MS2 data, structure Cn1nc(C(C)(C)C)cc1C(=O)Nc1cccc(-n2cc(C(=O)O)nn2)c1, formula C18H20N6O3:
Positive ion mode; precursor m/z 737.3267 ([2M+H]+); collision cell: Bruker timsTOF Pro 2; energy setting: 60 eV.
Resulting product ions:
Strong (over 30%)	165.1025,297.1716
Medium (5 to 30%)	83.0612,95.0616,109.0422,131.0619,139.1259,158.0607,160.0644,172.0758,174.0795,200.0829
CCS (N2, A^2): 284.7
